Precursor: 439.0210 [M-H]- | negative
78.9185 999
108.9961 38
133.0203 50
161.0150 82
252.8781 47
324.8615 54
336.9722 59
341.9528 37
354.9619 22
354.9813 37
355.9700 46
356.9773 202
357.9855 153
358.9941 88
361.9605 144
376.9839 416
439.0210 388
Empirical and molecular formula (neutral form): C17H15BrF2N4O3. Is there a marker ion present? 78.9185 = bromide. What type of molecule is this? Benzene and substituted derivatives / Benzoic acids and derivatives. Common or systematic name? Binimetinib. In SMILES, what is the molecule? Cn1cnc2c(F)c(Nc3ccc(Br)cc3F)c(C(=O)NOCCO)cc21. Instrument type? Orbitrap ID-X, MSn scans merged into one pseudo-MS2. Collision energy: merged NCE 20/30/40/60.
